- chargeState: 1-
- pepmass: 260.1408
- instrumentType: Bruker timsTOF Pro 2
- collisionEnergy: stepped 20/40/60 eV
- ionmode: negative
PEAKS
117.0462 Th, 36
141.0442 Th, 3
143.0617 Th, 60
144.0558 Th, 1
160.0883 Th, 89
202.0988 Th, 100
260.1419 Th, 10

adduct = [M-H]-
formula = C14H19N3O2
smiles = CC(NC(=O)CC(C)(C)O)c1nc2ccccc2[nH]1
name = N-[(1S)-1-(1H-1,3-benzodiazol-2-yl)ethyl]-3-hydroxy-3-methylbutanamide
